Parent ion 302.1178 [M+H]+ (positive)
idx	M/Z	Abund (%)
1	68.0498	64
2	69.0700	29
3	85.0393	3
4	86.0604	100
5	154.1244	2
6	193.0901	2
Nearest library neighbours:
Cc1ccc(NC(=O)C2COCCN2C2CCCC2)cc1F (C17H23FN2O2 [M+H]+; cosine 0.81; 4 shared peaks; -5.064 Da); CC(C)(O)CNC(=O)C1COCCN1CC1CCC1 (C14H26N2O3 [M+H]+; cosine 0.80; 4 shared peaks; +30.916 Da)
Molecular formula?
C12H19N3O4S
Assigned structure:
Cc1noc(C2CC(O)CN2S(=O)(=O)CC2CCC2)n1
MS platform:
Bruker timsTOF Pro 2
CE:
40 eV
CCS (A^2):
167.1
